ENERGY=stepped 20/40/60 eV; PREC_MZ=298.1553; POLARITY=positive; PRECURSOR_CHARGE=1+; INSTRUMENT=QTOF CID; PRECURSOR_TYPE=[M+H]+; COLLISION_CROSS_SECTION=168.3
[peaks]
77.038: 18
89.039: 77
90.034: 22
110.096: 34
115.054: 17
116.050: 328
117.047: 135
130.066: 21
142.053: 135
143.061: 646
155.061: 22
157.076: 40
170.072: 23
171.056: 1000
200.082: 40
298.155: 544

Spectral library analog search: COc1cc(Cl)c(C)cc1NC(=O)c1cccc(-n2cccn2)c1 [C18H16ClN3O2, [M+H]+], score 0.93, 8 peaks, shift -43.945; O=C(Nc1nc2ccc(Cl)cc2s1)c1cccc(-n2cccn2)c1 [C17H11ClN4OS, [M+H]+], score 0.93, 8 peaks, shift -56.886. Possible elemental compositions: C8H21FN7O2P (+0.6 ppm), C17H19N3O2 (+1.0 ppm), C11H25Cl2N5 (-2.3 ppm); 22 CHNOPSFCl formulas within 10 ppm. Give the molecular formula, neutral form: C17H19N3O2. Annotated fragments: 171.056 C10H7N2O+; 143.061 C9H7N2+; 116.050 C8H6N+. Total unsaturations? 10. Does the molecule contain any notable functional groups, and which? amide, benzene ring, pyrazole. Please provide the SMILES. O=C(c1cccc(-n2cccn2)c1)N1CC(C2CCOC2)C1.
